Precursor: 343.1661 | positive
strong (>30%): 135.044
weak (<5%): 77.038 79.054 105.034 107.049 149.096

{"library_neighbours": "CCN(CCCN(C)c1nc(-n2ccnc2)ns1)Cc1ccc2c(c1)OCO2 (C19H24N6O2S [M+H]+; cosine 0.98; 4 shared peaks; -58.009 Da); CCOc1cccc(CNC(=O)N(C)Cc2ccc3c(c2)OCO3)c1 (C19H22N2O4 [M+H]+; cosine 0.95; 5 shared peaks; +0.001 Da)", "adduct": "[M+H]+", "formula": "C19H22N2O4", "fragments": "135.044 C8H7O2+; 107.049 C7H7O+; 77.038 C6H5+", "smiles": "CC(C)Oc1cccc(CNC(=O)NCc2ccc3c(c2)OCO3)c1", "instrument": "Bruker timsTOF Pro 2", "collision_energy": "40 eV", "ccs": "184.7"}
